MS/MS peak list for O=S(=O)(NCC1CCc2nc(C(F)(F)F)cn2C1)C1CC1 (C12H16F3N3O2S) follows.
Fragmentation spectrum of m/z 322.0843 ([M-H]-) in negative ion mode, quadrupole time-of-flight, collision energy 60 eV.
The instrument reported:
strong (>30%): 148.0246 148.0284 87.9981
medium (5-30%): 79.9796
CCS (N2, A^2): 181.0
